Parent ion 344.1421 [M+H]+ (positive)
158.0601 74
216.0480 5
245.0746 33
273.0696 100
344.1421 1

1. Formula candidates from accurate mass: C18H21N3O2S (-1.8 ppm), C9H23FN7O2PS (-2.1 ppm), C9H20F2N7O3P (+4.4 ppm), C18H18FN3O3 (+4.7 ppm); 29 CHNOPSFCl formulas within 5 ppm
2. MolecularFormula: C18H21N3O2S
3. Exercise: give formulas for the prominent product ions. 273.0696 C14H13N2O2S+, 245.0746 C13H13N2OS+, 216.0480 C12H10NOS+, 158.0601 C10H8NO+
4. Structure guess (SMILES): Cc1cccc2cc(C(=O)N3CSCC3C(=O)NCC3CC3)[nH]c12
5. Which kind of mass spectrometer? Orbitrap ID-X
6. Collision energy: NCE 15
